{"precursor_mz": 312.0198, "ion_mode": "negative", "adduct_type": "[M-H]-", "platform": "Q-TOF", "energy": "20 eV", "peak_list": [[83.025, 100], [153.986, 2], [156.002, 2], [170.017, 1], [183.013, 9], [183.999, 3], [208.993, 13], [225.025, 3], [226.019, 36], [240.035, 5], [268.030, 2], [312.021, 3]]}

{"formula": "C12H9ClFN3O4", "smiles": "Cc1nc(C(NC(=O)C(=O)O)c2ccc(Cl)c(F)c2)no1"}
